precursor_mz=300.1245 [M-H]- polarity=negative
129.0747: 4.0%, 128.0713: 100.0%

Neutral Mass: 301.1314
Candidate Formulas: C17H19NO4 (+1.2 ppm), C7H21Cl2N9 (+6.9 ppm), C8H18F3N7S (+7.1 ppm), C11H24ClNO6 (+8.5 ppm), C17H20ClN3 (-9.3 ppm); 32 CHNOPSFCl formulas within 10 ppm
Formula: C17H19NO4
Fragments: 128.0713 C6H10NO2-
Groups: carboxylic acid, amide, benzene ring, furan
Smiles: Cc1ccc2occ(CC(=O)NC(CC3CC3)C(=O)O)c2c1
Name: 3-cyclopropyl-2-[2-(5-methyl-1-benzofuran-3-yl)acetamido]propanoic acid
Instrument: Bruker timsTOF Pro 2
Collision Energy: 40 eV
Ccs: 177.1
